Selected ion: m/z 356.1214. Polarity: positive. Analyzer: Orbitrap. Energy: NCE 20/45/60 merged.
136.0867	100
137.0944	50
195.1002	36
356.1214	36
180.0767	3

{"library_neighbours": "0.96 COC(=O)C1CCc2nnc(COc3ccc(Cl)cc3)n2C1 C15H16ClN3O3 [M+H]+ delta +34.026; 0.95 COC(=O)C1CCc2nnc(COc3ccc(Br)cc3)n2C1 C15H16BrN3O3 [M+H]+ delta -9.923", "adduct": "[M+H]+", "candidate_formulas": "C13H21Cl2F2N5 (-0.2 ppm), C15H27Cl2NO2S (+0.5 ppm), C16H16F3N3O3 (-0.7 ppm), C13H20ClF6NO (+1.0 ppm), C19H15F2N3O2 (+2.5 ppm); 45 CHNOPSFCl formulas within 5 ppm", "formula": "C16H16F3N3O3", "fragments": "180.0767 C8H10N3O2+, 137.0944 C7H11N3+, 136.0867 C7H10N3+", "smiles": "COC(=O)C1CCc2nnc(COc3cccc(C(F)(F)F)c3)n2C1"}
